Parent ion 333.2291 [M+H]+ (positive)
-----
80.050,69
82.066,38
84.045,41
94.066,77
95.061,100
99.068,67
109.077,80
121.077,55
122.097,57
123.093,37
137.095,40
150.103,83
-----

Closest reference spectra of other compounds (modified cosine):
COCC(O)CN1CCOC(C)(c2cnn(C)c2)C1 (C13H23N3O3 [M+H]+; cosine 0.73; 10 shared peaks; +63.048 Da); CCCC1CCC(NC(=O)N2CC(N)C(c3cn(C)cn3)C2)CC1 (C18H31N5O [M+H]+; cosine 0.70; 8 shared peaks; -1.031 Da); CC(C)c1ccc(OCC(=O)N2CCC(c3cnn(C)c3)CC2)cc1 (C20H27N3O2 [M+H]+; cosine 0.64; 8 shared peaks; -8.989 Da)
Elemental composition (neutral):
C18H28N4O2
RDB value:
7
Connectivity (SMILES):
Cn1cc(C2(C)CN(CCCC3(C#N)CCOCC3)CCO2)cn1
Which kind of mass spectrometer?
Bruker timsTOF Pro 2
Collision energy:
60 eV
Collision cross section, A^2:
175.5
